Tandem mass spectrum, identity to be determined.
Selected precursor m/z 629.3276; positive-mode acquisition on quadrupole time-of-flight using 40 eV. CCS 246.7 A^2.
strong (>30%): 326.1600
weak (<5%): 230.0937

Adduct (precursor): [2M+Na]+
Which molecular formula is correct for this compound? C15H21N5O2
Propose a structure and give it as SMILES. CCn1ccnc1C1OCCCC1C(=O)Nc1ccn(C)n1
